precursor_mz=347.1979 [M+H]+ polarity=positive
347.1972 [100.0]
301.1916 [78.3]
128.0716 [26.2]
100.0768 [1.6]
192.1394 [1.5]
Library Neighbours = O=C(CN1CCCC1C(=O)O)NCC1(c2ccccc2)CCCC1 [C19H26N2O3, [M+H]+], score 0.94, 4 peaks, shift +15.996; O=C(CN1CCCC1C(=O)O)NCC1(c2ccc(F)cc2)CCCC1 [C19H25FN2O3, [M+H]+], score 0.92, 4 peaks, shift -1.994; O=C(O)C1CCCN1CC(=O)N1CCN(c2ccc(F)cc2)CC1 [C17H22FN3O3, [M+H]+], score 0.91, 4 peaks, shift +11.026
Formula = C19H26N2O4
Fragments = 301.1916 C18H25N2O2+, 128.0716 C6H10NO2+
Rdbe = 8
Smiles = O=C(CN1CCCC1C(=O)O)NCC1(c2ccccc2)CCOCC1
Name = 1-({[(4-phenyloxan-4-yl)methyl]carbamoyl}methyl)pyrrolidine-2-carboxylic acid
Instrument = Bruker timsTOF Pro 2
Collision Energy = 20 eV
Ccs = 187.1
